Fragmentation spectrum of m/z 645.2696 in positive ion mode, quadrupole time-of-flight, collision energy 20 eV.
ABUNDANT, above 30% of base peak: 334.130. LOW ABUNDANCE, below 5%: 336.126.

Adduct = [2M+Na]+
Formula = C15H22ClN3O2
